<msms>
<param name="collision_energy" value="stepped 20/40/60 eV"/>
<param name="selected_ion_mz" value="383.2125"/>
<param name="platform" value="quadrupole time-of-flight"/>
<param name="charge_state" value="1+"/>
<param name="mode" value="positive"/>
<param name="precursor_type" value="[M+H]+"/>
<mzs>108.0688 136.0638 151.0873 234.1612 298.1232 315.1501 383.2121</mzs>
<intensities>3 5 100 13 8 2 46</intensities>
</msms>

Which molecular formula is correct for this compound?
C18H30N4O3S
Structure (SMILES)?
C1CCN(C(=O)c2cc(C(C)C)n(C)n2)CC1S(=O)(=O)NC1CCCC1
